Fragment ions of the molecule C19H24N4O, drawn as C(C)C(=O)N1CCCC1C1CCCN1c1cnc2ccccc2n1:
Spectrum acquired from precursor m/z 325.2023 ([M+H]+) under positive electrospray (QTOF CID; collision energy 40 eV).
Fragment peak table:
strong (>30%): 124.1126 [C8H14N+] 158.0718 [C9H8N3+]
medium (5-30%): 79.0544 [C6H7+] 107.0861 [C8H11+] 129.0453 [C8H5N2+] 198.1025 [C12H12N3+] 252.1506 [C16H18N3+] 269.1768 [C16H21N4+]
